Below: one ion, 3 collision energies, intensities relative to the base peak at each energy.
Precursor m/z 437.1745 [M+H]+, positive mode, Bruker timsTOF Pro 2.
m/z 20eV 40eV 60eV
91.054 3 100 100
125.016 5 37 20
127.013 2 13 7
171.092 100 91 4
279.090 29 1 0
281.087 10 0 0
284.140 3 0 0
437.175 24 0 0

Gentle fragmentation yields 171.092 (C11H11N2+) as the main ion, while stronger fragmentation makes 91.054 (C7H7+) the main ion.
Give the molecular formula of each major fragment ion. 279.090 C14H16ClN2O2+, 171.092 C11H11N2+, 125.016 C7H6Cl+, 91.054 C7H7+
Composition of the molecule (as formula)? C24H25ClN4O2
Which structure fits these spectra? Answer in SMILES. CN(Cc1cnn(Cc2ccccc2)c1)C(=O)C1CC(=O)N(Cc2ccccc2Cl)C1
